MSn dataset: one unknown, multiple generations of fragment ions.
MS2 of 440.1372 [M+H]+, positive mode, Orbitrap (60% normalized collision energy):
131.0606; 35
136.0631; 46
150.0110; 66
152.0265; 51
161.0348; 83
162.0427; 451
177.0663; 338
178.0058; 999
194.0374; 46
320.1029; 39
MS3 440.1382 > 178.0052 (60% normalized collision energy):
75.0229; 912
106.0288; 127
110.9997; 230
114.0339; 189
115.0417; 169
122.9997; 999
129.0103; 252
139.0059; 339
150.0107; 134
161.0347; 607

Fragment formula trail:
C23H23ClN3O4+ -(C14H18N2O3)-> C9H5ClNO+
Q: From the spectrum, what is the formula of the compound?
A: C23H22ClN3O4
Q: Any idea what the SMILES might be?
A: c1c(NC(=O)c2c(-c3ccccc3Cl)noc2C)ccc2c1OCC(C)(C)C(=O)N2C
